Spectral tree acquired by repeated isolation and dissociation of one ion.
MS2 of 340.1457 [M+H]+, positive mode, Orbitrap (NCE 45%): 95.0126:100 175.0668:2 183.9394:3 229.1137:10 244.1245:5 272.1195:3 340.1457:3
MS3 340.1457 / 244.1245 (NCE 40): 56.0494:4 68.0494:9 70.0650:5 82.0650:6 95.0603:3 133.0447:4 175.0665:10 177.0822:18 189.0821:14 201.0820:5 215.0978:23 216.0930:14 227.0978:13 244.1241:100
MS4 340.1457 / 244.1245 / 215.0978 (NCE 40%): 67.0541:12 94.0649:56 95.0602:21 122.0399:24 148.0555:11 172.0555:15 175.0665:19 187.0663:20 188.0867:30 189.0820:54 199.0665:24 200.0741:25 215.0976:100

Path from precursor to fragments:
C19H19FN3O2+, minus C5H4O2 gives C14H15FN3+, minus CH3N gives C13H12FN2+
Q: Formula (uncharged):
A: C19H18FN3O2
Q: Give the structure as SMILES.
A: O=C(c1ccoc1)N1CCCC(c2cc(-c3ccc(F)cc3)n[nH]2)C1
Q: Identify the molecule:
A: 3-[3-(4-FLUOROPHENYL)-1H-PYRAZOL-5-YL]-1-(FURAN-3-CARBONYL)PIPERIDINE
